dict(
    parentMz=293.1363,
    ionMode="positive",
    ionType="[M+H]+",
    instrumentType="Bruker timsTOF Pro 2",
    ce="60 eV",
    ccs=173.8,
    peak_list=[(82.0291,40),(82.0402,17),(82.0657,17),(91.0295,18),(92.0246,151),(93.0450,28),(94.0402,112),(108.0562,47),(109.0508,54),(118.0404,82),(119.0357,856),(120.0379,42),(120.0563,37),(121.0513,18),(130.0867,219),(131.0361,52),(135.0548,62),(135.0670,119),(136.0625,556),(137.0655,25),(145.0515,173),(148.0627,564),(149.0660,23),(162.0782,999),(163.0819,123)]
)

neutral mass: 292.1284
precursor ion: C12H17N6O3+
fragments: 162.0782 C7H8N5+; 148.0627 C6H6N5+; 119.0357 C5H3N4+
diagnostic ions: 136.0625 = protonated adenine
formula: C12H16N6O3
rdbe: 8
groups: amide, alcohol, aniline nitrogen, imidazole, pyrimidine
smiles: CC(C(=O)N1CC(O)(CO)C1)n1cnc2c(N)ncnc21
